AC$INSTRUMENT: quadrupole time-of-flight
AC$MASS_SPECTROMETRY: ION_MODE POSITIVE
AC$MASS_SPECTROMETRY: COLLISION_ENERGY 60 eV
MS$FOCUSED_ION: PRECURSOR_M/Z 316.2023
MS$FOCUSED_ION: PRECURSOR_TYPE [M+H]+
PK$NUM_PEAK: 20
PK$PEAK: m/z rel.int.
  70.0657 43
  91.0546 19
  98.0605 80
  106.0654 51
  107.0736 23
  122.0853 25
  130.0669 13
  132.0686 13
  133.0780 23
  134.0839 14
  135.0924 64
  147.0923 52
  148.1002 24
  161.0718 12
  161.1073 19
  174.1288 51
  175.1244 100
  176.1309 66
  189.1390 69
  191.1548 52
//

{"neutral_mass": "315.1947", "precursor_ion": "C18H26N3O2+", "fragments": "189.1390 C12H17N2+, 176.1309 C11H16N2+, 175.1244 C11H15N2+, 135.0924 C8H11N2+, 98.0605 C5H8NO+", "formula": "C18H25N3O2", "rdbe": "8", "groups": "amide, lactam, aniline nitrogen, benzene ring, piperidine", "smiles": "Cc1ccc(N2CCCCC2)cc1NC(=O)C1CCCC(=O)N1"}
